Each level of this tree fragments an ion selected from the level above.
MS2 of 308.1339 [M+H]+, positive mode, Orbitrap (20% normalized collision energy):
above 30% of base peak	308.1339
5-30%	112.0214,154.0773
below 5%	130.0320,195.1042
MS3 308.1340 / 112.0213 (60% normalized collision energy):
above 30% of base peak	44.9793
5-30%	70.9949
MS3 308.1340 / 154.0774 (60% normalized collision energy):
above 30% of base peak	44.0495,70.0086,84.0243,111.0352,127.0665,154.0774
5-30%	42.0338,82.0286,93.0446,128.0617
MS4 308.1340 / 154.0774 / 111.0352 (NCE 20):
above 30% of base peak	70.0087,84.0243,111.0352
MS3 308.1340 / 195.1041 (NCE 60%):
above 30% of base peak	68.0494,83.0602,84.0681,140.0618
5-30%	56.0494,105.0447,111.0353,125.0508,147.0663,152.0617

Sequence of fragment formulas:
C14H19FN5S+, minus C9H13FN4 gives C5H6NS+
C14H19FN5S+, minus C7H10N2S gives C7H9FN3+, minus C2H5N gives C5H4FN2+
C14H19FN5S+, minus C5H7NS gives C9H12FN4+
{"formula": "C14H18FN5S", "smiles": "Cc1nc(CN2CCN(c3ncnc(C)c3F)CC2)cs1"}
